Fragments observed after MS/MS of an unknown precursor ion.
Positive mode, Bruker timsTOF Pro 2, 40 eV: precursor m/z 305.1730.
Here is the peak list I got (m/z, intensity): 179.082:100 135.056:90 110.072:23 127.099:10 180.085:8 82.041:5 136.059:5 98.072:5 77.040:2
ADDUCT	[M+H]+
FORMULA	C14H20N6O2
SMILES	CCn1ncnc1CNC(=O)c1n[nH]c2c1CC(C)OC2C
